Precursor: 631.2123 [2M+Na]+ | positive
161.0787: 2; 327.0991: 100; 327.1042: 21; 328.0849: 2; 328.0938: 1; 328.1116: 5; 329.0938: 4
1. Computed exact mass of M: 304.1106
2. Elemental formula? C13H16N6OS
3. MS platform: Bruker timsTOF Pro 2
4. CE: 20 eV
5. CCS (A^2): 257.9
